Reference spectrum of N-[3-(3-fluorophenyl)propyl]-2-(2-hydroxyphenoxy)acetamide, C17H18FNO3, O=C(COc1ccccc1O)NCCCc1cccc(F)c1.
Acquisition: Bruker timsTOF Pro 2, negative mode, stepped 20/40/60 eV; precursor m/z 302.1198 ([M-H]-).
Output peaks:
81.035; 20 <C5H5O-> / 108.022; 100 <C6H4O2-> / 121.030; 9 / 122.037; 8 <C7H6O2-> / 123.045; 46 <C7H7O2-> / 149.025; 66 <C8H5O3-> / 244.114; 21 / 302.120; 86 <C17H17FNO3->
Ion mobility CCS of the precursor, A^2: 170.6
